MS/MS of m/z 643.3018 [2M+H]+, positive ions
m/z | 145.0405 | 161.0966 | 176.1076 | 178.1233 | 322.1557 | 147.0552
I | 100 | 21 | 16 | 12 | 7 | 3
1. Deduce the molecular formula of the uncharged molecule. C19H19N3O2
2. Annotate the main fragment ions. 176.1076 C11H14NO+; 161.0966 C11H13O+; 145.0405 C8H5N2O+
3. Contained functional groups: amide, methoxy, benzene ring, pyridine, pyrrolidine
4. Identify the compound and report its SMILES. C(=O)(c1c[nH]c2ncccc12)N1CCCC1c1ccc(OC)cc1
5. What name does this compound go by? 2-(4-methoxyphenyl)-1-{1H-pyrrolo[2,3-b]pyridine-3-carbonyl}pyrrolidine
6. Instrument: Bruker timsTOF Pro 2
7. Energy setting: 60 eV
8. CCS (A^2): 248.1
